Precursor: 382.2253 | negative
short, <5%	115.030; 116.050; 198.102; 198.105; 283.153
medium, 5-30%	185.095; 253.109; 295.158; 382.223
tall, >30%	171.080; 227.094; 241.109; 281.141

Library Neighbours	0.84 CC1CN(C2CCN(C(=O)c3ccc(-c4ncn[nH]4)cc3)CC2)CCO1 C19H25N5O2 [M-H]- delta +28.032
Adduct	[M-H]-
Formula	C21H29N5O2
Rdbe	10
Smiles	C1COCCN1CC1CCCN(C(=O)c2ccc(-c3n[nH]c(CC)n3)cc2)C1
Instrument	Bruker timsTOF Pro 2
Collision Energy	60 eV
Ccs	200.4
